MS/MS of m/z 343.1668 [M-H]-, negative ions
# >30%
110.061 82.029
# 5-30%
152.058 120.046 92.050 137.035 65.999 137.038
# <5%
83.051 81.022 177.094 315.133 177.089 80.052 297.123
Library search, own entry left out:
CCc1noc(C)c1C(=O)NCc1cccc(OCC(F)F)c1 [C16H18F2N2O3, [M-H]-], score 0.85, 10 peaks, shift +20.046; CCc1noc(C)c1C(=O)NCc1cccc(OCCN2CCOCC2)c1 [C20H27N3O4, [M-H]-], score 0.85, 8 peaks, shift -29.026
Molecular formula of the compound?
C19H24N2O4
Write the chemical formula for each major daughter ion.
152.058 C7H8N2O2-; 137.035 C6H5N2O2-; 120.046 C7H6NO-; 110.061 C6H8NO-; 92.050 C6H6N-; 83.051 C5H7O-; 82.029 C4H4NO-; 81.022 C4H3NO-
Proposed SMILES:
CCc1noc(C)c1C(=O)NCc1cccc(OCC2CCCO2)c1
Instrument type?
Bruker timsTOF Pro 2
Energy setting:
40 eV
CCS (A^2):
183.9
